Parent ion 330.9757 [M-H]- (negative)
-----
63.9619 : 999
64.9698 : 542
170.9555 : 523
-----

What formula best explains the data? C11H13BrN2O3S
Major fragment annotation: 170.9555 C5H4BrN2-, 64.9698 HO2S-, 63.9619 O2S-
SMILES: O=C(CC1CCS(=O)(=O)C1)Nc1ccc(Br)cn1
Instrument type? Orbitrap ID-X
CE: 30% (normalized)
